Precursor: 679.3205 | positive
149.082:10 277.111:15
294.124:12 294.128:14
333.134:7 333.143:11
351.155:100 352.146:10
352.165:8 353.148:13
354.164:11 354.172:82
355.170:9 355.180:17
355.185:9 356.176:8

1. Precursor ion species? [2M+Na]+
2. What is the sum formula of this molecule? C16H20N6O2
3. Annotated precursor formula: C32H40N12NaO4+
4. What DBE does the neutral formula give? 10
5. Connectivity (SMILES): Cn1nnnc1-c1cccc(NC(=O)CN2CCCCCC2=O)c1
6. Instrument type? Bruker timsTOF Pro 2
7. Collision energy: 60 eV
8. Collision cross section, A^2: 252.8
